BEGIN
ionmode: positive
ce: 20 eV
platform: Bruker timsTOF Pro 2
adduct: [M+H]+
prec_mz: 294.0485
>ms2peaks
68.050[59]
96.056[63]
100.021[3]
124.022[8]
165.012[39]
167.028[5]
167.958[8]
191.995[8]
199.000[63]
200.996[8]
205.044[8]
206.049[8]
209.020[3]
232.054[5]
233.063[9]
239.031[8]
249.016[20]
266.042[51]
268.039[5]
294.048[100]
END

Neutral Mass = 293.0405
Precursor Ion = C11H12N5OS2+
Fragments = 199.000 C7H7N2OS2+; 165.012 C7H5N2OS+; 96.056 C4H6N3+
Formula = C11H11N5OS2
Groups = thioether, thiophene, pyrimidine
Smiles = Cn1c(SCCc2c[nH]nn2)nc2ccsc2c1=O
Name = 3-methyl-2-{[2-(1H-1,2,3-triazol-4-yl)ethyl]sulfanyl}-3H,4H-thieno[3,2-d]pyrimidin-4-one
